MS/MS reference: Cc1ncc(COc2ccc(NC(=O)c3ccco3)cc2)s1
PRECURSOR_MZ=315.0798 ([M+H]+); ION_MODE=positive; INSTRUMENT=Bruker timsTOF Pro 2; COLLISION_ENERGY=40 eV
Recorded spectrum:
mz=113.0297 int=100 / mz=112.0220 int=86 / mz=70.9952 int=7 / mz=95.0130 int=6 / mz=72.0031 int=3
CCS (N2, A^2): 165.3
